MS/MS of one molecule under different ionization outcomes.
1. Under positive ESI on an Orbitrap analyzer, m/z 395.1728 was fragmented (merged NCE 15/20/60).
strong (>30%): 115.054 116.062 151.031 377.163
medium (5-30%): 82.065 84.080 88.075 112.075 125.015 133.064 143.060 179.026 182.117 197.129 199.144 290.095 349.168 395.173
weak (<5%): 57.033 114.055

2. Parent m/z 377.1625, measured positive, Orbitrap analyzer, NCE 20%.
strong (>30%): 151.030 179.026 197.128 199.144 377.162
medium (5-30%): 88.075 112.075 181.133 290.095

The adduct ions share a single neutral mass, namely 394.1655 from 395.1728 as [M+H]+; 394.1658 from 377.1625 as [M+H-H2O]+.
Formula: C20H27ClN2O4
Fragments: from the [M+H]+ precursor, 377.163 C20H26ClN2O3+; 179.026 C10H8ClO+; 151.031 C9H8Cl+; 116.062 C9H8+; 115.054 C9H7+
Smiles: C1COCCN1C(=O)C1CCN(C(=O)C(O)(CC)c2cccc(Cl)c2)CC1
